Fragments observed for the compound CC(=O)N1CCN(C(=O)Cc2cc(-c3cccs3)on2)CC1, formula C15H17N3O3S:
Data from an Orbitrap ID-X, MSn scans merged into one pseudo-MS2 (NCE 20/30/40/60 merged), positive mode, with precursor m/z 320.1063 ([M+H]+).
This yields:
- >30%: 87.092 [C4H11N2+]; 136.021 [C7H6NS+]; 192.011 [C9H6NO2S+]; 278.096 [C13H16N3O2S+]; 320.106 [C15H18N3O3S+]
- 5-30%: 44.049 [C2H6N+]; 68.997; 86.060 [C4H8NO+]; 97.011; 109.011; 110.990; 129.102 [C6H13N2O+]; 137.005; 164.016 [C8H6NOS+]
- <5%: 43.018 [C2H3O+]; 65.038; 70.065 [C4H8N+]; 112.076 [C6H10NO+]; 113.071 [C5H9N2O+]; 182.027
